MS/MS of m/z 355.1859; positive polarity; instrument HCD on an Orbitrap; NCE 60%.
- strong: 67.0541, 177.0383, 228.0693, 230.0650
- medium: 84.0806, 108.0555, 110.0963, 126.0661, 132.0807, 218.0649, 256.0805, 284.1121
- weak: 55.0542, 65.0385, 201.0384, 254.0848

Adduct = [M+H]+
Candidate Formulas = C19H31O2PS (+1.1 ppm), C16H21F3N6 (+1.8 ppm), C18H27FN2O2S (+2.5 ppm), C14H27FN2O7 (-4.5 ppm), C10H23F5N6O2 (-4.6 ppm); 25 CHNOPSFCl formulas within 5 ppm
Formula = C16H21F3N6
Fragments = 284.1121 C12H13F3N5+; 256.0805 C10H9F3N5+; 230.0650 C8H7F3N5+; 218.0649 C7H7F3N5+; 110.0963 C7H12N+; 84.0806 C5H10N+; 67.0541 C5H7+; 65.0385 C5H5+
Neutral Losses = C4H9N (pyrrolidine) to 284.1121
Smiles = C1CCCN1C1CCCN(c2cc(C)nc3nc(C(F)(F)F)nn23)C1
